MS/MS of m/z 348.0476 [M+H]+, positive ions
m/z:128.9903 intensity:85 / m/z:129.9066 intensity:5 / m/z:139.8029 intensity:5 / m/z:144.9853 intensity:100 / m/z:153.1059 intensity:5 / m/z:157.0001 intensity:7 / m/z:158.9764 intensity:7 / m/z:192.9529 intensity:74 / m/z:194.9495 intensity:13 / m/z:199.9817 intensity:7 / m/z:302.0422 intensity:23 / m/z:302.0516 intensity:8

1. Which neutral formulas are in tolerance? C8H15Cl2N5O6 (+1.1 ppm), C14H15ClFNO4S (+2.6 ppm), C9H11Cl2N9O2 (-2.7 ppm); 112 CHNOPSFCl formulas within 10 ppm
2. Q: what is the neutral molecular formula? C14H15ClFNO4S
3. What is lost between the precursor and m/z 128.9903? C8H13NO4S
4. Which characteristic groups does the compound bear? carboxylic acid, sulfonamide, benzene ring, pyrrolidine, aryl fluoride, aryl chloride
5. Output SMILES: C1CCC2C1CN(S(=O)(=O)c1ccc(F)cc1Cl)C2C(=O)O
6. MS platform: Bruker timsTOF Pro 2
7. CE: 40 eV
8. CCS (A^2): 177.2
